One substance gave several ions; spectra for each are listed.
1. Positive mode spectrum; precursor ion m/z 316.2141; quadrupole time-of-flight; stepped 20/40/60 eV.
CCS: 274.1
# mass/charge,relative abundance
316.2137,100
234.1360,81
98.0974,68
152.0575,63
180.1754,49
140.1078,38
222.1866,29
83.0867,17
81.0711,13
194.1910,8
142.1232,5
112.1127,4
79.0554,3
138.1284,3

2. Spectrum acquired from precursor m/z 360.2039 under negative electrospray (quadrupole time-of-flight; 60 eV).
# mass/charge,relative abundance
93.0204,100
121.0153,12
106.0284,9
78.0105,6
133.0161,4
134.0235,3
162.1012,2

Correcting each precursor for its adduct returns 315.2068 from 316.2141 as [M+H]+; 315.2057 from 360.2039 as [M+HCOO]-.
FORMULA	C17H25N5O
FRAGMENTS	from the [M+HCOO]- precursor, 133.0161 C5HN4O-, 93.0204 C3HN4-, 78.0105 C3N3-
SMILES	N#Cc1ncn(CC(=O)N(C2CCCCC2)C2CCCCC2)n1
